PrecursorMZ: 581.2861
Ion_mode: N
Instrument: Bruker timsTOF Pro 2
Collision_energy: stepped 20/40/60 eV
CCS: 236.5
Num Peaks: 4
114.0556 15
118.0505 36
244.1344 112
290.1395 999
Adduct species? [2M-H]-. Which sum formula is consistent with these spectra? C16H21NO4. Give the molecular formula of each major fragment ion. 290.1395 C16H20NO4-; 244.1344 C15H18NO2-; 118.0505 C4H8NO3-. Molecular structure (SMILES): c1cccc2c1CCC(CC(=O)NCC(C)(O)C(=O)O)C2. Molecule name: 2-hydroxy-2-methyl-3-[2-(1,2,3,4-tetrahydronaphthalen-2-yl)acetamido]propanoic acid.
